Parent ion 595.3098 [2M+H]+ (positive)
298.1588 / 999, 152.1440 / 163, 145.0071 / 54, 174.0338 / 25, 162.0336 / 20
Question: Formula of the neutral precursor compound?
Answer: C14H23N3O2S
Question: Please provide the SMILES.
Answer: Cn1cnc(S(=O)(=O)N2CCC3(CCCCC3)CC2)c1
Question: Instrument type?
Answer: Bruker timsTOF Pro 2
Question: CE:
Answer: 60 eV
Question: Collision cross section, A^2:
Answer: 243.3
